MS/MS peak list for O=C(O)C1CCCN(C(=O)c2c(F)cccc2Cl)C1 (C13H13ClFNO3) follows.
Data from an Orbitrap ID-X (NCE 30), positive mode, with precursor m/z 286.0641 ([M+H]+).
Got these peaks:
++ 5-30%: 240.0592, 268.0539 | +++ above 30% of base peak: 156.9851
